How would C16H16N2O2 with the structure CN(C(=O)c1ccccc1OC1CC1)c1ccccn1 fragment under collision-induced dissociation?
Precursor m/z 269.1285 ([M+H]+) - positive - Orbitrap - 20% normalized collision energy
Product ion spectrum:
{"mzs": [115.054,117.070,133.028,133.065,149.107,161.060,174.091,269.129],
 "intensities": [3,8,4,24,100,54,8,9],
 "label": ["C9H7+","C9H9+","C8H5O2+","C9H9O+","","C10H9O2+","C11H12NO+","C16H17N2O2+"]}
